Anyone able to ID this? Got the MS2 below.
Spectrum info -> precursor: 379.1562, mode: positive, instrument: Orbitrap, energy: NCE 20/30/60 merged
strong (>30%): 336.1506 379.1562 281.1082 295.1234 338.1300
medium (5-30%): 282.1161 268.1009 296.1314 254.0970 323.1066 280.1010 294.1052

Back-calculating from [M+H]+, 379.1562 - 1.0073 yields a neutral mass of 378.1489 Da.
Candidate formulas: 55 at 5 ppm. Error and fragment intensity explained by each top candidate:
C14H27N4O4PS -0.4 ppm, 100%
C13H23FN6O4S +1.0 ppm, 100%
C24H18N4O +2.3 ppm, 100%
C16H19F5N4O +2.7 ppm, 100%
C14H16F2N10O +3.3 ppm, 100%
Candidate C24H18N4O preferred (+2.3 ppm, RDBE 18); candidates such as C16H19F5N4O achieve the same coverage only with more heteroatom kinds.
My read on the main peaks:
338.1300 C22H16N3O+, loss of C2H3N
336.1506 C23H18N3+, loss of isocyanic acid (CHNO)
295.1234 C21H15N2+, loss of C3H4N2O
282.1161 C20H14N2+, loss of C4H5N2O
281.1082 C20H13N2+, loss of C4H6N2O
Fragment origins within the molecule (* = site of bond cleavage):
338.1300 *Cn1c2ccccc2c2c3c(c4c5ccccc5n(C)c4c21)C(=O)NC3
336.1506 *Cc1c(*)c2c3ccccc3n(C)c2c2c1c1ccccc1n2CCC#N
This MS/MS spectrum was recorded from C1NC(=O)c2c1c1c3ccccc3n(CCC#N)c1c1c2c2ccccc2n1C, which has the formula C24H18N4O.
Compound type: Carbazoles
